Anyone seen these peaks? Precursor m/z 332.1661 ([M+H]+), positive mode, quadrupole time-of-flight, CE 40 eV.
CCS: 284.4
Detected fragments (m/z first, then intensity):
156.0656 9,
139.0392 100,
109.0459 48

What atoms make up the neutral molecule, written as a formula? C19H22FNO3
2D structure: Cc1oc(C(=O)NC2CCC(c3ccc(F)cc3)CC2)cc1CO
